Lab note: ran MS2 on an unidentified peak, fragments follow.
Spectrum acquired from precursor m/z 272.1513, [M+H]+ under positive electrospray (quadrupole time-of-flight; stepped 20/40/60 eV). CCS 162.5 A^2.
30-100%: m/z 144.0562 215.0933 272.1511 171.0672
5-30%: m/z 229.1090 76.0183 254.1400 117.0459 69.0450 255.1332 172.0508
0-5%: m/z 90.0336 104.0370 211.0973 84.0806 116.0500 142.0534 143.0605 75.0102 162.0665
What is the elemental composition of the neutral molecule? C14H17N5O
Detected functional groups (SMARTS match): amide, secondary amine, pyridine, piperazine, pyrazole
Best-matching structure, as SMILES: CC1CN(C(=O)c2cc(-n3cccn3)ccn2)CCN1
Identified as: 3-methyl-1-[4-(1H-pyrazol-1-yl)pyridine-2-carbonyl]piperazine
